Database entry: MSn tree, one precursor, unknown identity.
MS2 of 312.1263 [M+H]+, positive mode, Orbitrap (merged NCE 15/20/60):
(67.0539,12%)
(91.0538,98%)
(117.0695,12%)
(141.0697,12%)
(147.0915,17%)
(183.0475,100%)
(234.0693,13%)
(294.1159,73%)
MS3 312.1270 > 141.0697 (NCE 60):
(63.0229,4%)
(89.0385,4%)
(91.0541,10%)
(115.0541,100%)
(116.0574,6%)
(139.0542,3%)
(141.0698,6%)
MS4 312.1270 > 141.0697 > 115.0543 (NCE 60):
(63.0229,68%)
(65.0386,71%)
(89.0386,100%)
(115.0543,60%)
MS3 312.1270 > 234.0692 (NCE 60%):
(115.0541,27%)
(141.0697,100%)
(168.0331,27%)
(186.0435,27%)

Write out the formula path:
C15H22NO4S+ -(C2H8NO2)-> C13H14O2S+
formula	C15H21NO4S
smiles	CC(C)c1ccc(S(=O)(=O)NC2CCC(C(=O)O)C2)cc1
name	rac-(1R,3S)-3-[4-(propan-2-yl)benzenesulfonamido]cyclopentane-1-carboxylic acid
